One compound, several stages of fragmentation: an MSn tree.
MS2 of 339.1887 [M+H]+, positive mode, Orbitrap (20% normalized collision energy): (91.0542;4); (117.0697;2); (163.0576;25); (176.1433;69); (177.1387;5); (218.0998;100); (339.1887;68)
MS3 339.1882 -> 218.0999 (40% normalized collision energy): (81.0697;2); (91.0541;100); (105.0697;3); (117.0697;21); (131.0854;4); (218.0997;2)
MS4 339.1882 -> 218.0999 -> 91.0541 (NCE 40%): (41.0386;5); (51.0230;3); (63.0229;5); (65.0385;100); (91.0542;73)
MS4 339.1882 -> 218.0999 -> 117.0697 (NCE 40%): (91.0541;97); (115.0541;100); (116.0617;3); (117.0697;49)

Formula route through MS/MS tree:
C21H27N2S+ -(C8H11N)-> C13H16NS+ -(C6H9NS)-> C7H7+
C21H27N2S+ -(C8H11N)-> C13H16NS+ -(C4H7NS)-> C9H9+
Question: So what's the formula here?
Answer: C21H26N2S
Question: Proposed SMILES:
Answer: Cc1cc(C)cc(NC(=S)N2CCC(Cc3ccccc3)CC2)c1
Question: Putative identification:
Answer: 4-benzyl-N-(3,5-dimethylphenyl)piperidine-1-carbothioamide
